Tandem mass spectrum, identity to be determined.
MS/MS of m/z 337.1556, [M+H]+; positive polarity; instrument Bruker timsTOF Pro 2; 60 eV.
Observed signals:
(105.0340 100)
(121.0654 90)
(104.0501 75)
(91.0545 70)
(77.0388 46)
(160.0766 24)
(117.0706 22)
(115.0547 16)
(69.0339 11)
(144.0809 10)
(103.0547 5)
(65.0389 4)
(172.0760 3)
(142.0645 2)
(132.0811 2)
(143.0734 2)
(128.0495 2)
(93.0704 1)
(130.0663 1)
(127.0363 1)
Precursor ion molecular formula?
C20H21N2O3+
What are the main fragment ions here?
160.0766 C10H10NO+; 144.0809 C10H10N+; 121.0654 C8H9O+; 105.0340 C7H5O+; 104.0501 C7H6N+; 91.0545 C7H7+; 77.0388 C6H5+; 69.0339 C4H5O+
Assignment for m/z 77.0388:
C6H5+
Loss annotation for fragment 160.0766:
C10H11NO2
Any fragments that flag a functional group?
91.0545 = benzyl/tropylium; 77.0388 = phenyl
Neutral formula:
C20H20N2O3
Which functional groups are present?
amide, methoxy, benzene ring
Structural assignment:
COc1cccc(CC(=O)NCCc2coc(-c3ccccc3)n2)c1
